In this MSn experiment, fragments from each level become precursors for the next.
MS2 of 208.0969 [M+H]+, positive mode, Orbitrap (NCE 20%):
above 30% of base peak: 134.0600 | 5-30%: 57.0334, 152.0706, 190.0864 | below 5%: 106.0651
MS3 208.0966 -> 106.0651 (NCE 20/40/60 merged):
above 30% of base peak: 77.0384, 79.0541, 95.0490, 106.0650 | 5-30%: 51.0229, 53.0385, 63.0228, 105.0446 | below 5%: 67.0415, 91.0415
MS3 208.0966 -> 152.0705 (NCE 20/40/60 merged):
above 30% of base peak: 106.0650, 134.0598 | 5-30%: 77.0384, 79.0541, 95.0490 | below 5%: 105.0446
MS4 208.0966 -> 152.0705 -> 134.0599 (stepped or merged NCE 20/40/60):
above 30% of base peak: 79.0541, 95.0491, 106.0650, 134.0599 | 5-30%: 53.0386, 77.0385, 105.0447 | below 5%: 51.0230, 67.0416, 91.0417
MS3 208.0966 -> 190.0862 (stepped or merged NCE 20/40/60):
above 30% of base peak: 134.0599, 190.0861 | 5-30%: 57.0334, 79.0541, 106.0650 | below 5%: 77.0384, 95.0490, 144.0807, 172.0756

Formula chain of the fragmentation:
C11H14NO3+ -(C4H6O3)-> C7H8N+
C11H14NO3+ -(C3H4O)-> C8H10NO2+ -(H2O)-> C8H8NO+
C11H14NO3+ -(H2O)-> C11H12NO2+
FORMULA: C11H13NO3
SMILES: CCC(=O)Nc1ccc(C)cc1C(=O)O
